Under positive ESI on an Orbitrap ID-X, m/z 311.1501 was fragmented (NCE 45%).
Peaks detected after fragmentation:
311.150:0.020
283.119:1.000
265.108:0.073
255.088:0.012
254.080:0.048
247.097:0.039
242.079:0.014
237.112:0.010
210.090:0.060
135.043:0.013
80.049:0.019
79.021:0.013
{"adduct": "[M+H]+", "formula": "C17H18N4O2", "smiles": "CCCc1c(C(=O)OCC)cnc2nc(-c3ccccc3)nn12"}
